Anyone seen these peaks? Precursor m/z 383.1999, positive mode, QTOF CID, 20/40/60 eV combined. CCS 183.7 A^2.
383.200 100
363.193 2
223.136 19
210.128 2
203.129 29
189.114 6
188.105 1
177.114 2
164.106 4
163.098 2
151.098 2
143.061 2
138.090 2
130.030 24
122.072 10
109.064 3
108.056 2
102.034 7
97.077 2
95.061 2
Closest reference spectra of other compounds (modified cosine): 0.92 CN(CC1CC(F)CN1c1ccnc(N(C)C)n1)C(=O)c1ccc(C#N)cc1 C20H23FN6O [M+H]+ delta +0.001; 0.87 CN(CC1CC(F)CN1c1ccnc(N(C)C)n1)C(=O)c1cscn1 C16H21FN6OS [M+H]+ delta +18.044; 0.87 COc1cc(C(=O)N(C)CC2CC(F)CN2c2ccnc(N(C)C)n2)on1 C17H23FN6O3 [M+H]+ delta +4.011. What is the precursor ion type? [M+H]+. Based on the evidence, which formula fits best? C20H23FN6O. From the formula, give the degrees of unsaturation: 12. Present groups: amide, nitrile, benzene ring, pyrrolidine, pyrimidine. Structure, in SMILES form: C1C(F)CN(c2ccnc(N(C)C)n2)C1CN(C)C(=O)c1cccc(C#N)c1.
